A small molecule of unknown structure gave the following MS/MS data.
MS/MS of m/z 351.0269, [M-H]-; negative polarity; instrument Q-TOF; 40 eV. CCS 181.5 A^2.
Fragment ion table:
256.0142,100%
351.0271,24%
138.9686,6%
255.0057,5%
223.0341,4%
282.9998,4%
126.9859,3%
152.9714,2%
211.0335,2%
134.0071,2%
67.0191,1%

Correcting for [M-H]-, the parent compound comes out at 351.0269 + 1.0073 = 352.0342 Da.
Of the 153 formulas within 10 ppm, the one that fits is C18H12N2O2S2 (+0.4 ppm, RDBE 14).
Diagnostic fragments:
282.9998 C14H7N2OS2-, loss of C4H4O
256.0142 C13H8N2S2-, loss of C5H3O2
255.0057 C13H7N2S2-, loss of C5H4O2
223.0341 C13H7N2S-, loss of C5H4O2S
Matched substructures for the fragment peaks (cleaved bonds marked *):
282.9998 *C(=O)Nc1sc(-c2ccccc2)nc1-c1cccs1
256.0142 *Nc1sc(-c2ccccc2)nc1-c1cccs1
255.0057 *Nc1sc(-c2ccccc2)nc1-c1cccs1
Pretty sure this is N-[2-phenyl-4-(thiophen-2-yl)-1,3-thiazol-5-yl]furan-2-carboxamide, C18H12N2O2S2, SMILES c1ccc(-c2nc(-c3ccccc3)sc2NC(=O)c2ccco2)s1.
